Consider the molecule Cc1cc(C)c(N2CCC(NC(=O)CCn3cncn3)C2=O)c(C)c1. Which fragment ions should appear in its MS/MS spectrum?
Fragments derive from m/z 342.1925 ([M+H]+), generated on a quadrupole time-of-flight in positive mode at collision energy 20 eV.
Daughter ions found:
{"mz": [124.0513,202.1234,219.1501,221.1074,231.1496,255.1497,273.1602,324.1822,342.1929],
 "intensity": [72.6,14.9,25.0,3.4,4.3,22.8,79.8,11.3,100.0],
 "assignment": ["C5H6N3O+","C13H16NO+","C13H19N2O+","","C14H19N2O+","C16H19N2O+","C16H21N2O2+","C18H22N5O+","C18H24N5O2+"]}
Collision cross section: 180.6
